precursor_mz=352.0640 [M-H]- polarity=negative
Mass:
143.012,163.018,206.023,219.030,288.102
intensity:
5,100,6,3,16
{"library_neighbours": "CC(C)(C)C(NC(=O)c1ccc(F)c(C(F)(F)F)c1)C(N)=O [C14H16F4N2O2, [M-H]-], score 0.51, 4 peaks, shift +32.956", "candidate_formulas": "C12H9F6N5O (+0.4 ppm), C14H15F4NO3S (+1.1 ppm), C9H16ClF4N5OS (+3.6 ppm); 117 CHNOPSFCl formulas within 10 ppm", "formula": "C14H15F4NO3S", "fragments": "288.102 C14H14F4NO-; 206.023 C8H4F4NO-; 163.018 C7H3F4-", "neutral_losses": "O2S (sulfur dioxide) to 288.102", "name": "N-[(1,1-dioxo-1lambda6-thian-4-yl)methyl]-4-fluoro-3-(trifluoromethyl)benzamide", "smiles": "O=C(NCC1CCS(=O)(=O)CC1)c1ccc(F)c(C(F)(F)F)c1", "instrument": "Bruker timsTOF Pro 2", "collision_energy": "40 eV", "ccs": "175.5"}
